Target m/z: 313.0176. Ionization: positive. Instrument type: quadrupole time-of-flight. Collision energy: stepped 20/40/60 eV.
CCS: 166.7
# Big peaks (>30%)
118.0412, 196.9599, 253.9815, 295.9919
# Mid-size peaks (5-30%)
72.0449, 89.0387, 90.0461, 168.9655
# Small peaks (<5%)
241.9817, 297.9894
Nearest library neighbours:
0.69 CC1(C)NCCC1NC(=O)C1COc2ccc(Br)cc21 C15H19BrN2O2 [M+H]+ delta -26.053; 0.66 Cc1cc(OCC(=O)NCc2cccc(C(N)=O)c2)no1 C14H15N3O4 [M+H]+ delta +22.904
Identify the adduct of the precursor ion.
[M+H]+
What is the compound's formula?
C12H13BrN2O3
Substructures:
amide, benzene ring, aryl bromide
Q: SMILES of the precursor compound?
NC(=O)CCNC(=O)C1Cc2cc(Br)ccc2O1
